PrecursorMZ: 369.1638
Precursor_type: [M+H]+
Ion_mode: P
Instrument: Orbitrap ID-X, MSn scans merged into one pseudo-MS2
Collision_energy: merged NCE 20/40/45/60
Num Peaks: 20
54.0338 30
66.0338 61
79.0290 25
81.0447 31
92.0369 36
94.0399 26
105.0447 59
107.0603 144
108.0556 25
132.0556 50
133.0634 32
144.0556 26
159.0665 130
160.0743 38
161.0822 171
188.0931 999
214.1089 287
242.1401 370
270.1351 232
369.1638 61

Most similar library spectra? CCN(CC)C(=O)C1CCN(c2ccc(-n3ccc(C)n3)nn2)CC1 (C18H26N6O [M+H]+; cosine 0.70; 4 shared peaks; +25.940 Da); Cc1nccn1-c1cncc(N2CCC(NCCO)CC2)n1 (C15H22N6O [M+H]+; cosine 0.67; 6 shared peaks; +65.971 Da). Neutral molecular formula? C16H19F3N6O. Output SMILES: Cn1nccc1-c1ccc(N2CCC(C(=O)NCC(F)(F)F)CC2)nn1.
